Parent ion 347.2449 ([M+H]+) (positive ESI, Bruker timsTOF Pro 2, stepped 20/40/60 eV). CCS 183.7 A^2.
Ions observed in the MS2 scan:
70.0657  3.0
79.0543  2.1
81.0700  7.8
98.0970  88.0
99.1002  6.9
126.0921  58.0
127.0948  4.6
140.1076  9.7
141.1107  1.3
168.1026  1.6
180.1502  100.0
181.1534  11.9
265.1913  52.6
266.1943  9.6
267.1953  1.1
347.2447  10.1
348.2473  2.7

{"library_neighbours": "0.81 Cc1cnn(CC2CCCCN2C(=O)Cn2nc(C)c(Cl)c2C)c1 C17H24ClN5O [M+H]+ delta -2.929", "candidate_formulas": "C19H30N4O2 (+2.2 ppm), C14H31ClN8 (+4.6 ppm), C12H27FN10O (+6.6 ppm), C15H26N10 (+9.9 ppm), C19H35FO2S (+9.9 ppm); 18 CHNOPSFCl formulas within 10 ppm", "formula": "C19H30N4O2", "smiles": "c1c(C)cnn1CC1CCCCN1C(=O)C(NC(C)=O)C1CCCC1", "name": "N-(1-cyclopentyl-2-{2-[(4-methyl-1H-pyrazol-1-yl)methyl]piperidin-1-yl}-2-oxoethyl)acetamide"}
